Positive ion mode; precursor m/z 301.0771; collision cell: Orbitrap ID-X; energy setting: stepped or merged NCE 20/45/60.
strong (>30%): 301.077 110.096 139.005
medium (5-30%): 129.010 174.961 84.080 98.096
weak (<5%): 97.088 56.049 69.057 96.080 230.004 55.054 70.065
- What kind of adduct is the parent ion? [M+H]+
- Neutral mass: 300.0699
- What's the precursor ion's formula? C13H18ClN2O2S+
- Which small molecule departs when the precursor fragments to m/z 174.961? C7H14N2
- Predicted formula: C13H17ClN2O2S
- rdbe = 6
- Which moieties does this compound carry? tertiary amine, sulfonamide, benzene ring, pyrrolidine, aryl chloride
- Annotated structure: C1C(N2CCCC2)CN1S(=O)(=O)c1cccc(Cl)c1
